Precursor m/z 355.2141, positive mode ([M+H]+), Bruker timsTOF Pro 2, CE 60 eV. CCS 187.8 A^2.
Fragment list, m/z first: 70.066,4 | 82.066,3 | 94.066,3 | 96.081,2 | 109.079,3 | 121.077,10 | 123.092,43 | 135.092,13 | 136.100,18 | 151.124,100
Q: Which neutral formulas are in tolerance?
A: C17H35FO2S2 (+1.6 ppm), C20H26N4O2 (+3.5 ppm), C15H26F4N4O (+7.2 ppm), C13H23FN10O (+7.9 ppm); 37 CHNOPSFCl formulas within 10 ppm
Q: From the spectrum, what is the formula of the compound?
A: C20H26N4O2
Q: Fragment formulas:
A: 151.124 C9H15N2+, 136.100 C8H12N2+, 135.092 C8H11N2+, 123.092 C7H11N2+, 121.077 C7H9N2+, 94.066 C6H8N+, 82.066 C5H8N+, 70.066 C4H8N+
Q: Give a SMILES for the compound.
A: CCc1nn(C)c(CC)c1CC(=O)N1CC(C)C(=O)Nc2ccccc21
Q: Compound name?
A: 5-[2-(3,5-diethyl-1-methyl-1H-pyrazol-4-yl)acetyl]-3-methyl-2,3,4,5-tetrahydro-1H-1,5-benzodiazepin-2-one
